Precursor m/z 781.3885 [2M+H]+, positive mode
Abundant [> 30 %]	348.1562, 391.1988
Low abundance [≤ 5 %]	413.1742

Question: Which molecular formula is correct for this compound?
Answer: C19H26N4O5
Question: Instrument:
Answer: Bruker timsTOF Pro 2
Question: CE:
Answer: 40 eV
Question: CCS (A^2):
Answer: 276.9
